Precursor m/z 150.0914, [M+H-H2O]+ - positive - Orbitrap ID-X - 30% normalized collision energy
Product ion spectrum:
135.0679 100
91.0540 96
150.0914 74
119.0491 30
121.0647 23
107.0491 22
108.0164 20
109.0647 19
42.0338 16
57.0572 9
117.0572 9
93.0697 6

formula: C9H13NO2
neutral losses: CH3 (a methyl radical) to 135.0679; CH5N (methylamine) to 119.0491
diagnostic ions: 91.0540 = benzyl/tropylium
np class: Alkaloids / Tyrosine alkaloids
smiles: CNCC(O)c1ccc(O)cc1
name: (-)-Synephrine
